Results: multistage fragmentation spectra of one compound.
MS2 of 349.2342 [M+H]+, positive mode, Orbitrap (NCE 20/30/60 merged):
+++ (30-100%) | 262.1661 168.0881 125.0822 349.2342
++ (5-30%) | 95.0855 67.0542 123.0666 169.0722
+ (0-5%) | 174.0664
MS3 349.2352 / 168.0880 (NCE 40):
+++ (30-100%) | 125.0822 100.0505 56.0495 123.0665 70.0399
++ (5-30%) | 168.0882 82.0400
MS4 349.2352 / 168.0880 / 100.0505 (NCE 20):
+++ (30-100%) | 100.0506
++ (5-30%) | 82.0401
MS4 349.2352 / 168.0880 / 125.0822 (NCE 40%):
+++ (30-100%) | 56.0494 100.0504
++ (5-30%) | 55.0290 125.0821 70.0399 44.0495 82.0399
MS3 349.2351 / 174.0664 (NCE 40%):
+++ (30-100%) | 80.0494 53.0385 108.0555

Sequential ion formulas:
C17H29N6O2+, minus C11H19NO gives C6H10N5O+, minus CHNO gives C5H9N4+
formula	C17H28N6O2
smiles	O=C(NCC1(N2CCOCC2)CCCCC1)N1CCn2cnnc2C1
